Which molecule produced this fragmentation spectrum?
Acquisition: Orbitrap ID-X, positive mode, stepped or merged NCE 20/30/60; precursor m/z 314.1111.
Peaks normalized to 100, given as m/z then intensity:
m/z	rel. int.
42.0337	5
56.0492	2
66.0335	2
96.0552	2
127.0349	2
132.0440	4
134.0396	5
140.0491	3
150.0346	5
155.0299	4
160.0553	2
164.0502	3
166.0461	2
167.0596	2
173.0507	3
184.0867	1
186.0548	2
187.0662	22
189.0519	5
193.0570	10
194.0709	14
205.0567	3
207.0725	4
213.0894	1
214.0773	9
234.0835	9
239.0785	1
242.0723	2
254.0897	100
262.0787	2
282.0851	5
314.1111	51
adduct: [M+H]+
neutral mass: 313.1038
precursor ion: C14H15F3N3O2+
fragments: 282.0851 C13H11F3N3O+; 254.0897 C12H11F3N3+; 234.0835 C12H10F2N3+; 194.0709 C12H8N3+; 189.0519 C9H8F3O+
neutral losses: CH4O (methanol) to 282.0851
formula: C14H14F3N3O2
rdbe: 8
groups: amide; methoxy; benzene ring; pyrazole; trifluoromethyl
smiles: COC(C(=O)Nc1cnn(C)c1)c1ccccc1C(F)(F)F
